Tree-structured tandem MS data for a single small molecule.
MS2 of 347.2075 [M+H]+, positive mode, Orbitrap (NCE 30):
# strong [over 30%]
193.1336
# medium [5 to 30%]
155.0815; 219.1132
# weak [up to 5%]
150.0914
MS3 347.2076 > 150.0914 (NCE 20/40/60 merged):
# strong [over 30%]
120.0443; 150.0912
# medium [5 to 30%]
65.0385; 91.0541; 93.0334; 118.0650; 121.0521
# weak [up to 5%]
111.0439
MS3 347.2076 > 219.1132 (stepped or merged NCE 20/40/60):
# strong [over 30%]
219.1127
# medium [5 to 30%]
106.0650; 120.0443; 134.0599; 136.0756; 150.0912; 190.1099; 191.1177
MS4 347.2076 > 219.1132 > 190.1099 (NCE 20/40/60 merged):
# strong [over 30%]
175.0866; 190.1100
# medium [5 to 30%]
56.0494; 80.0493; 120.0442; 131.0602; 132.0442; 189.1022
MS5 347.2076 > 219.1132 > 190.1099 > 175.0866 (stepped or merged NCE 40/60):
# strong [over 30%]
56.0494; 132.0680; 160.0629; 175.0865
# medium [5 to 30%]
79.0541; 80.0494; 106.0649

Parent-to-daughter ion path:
C18H27N4O3+ -(C9H15N3O2)-> C9H12NO+
C18H27N4O3+ -(C6H12N2O)-> C12H15N2O2+ -(CHO)-> C11H14N2O+ -(CH3)-> C10H11N2O+
{"formula": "C18H26N4O3", "smiles": "COc1ccccc1N1CCN(C(=O)NC2CCCCNC2=O)CC1"}
